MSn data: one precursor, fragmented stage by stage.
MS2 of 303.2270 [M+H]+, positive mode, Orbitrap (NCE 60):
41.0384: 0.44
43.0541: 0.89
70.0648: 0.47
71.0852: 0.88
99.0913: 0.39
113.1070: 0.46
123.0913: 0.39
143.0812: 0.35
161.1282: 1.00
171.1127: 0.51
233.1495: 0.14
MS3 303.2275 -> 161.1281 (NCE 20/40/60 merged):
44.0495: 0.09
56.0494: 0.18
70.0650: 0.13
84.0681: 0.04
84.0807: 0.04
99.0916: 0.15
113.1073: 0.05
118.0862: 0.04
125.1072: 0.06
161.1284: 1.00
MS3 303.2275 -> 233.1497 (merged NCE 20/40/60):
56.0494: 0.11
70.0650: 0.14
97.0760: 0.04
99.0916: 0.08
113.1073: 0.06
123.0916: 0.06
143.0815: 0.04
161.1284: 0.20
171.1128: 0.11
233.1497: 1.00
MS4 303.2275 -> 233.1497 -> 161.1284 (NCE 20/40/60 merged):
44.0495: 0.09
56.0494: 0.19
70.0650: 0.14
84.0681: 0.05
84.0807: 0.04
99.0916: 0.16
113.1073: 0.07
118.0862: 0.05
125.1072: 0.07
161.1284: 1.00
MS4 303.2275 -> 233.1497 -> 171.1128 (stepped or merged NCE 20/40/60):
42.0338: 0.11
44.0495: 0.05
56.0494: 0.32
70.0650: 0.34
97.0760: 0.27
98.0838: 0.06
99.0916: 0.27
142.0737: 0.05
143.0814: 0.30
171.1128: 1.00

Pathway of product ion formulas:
C15H31N2O4+ -(C8H14O2)-> C7H17N2O2+
C15H31N2O4+ -(C5H10)-> C10H21N2O4+ -(C3H4O2)-> C7H17N2O2+
C15H31N2O4+ -(C5H10)-> C10H21N2O4+ -(C2H6O2)-> C8H15N2O2+
Formula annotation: C15H30N2O4. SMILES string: CCOC(=O)N1CCN(CC(O)COC(C)(C)CC)CC1.
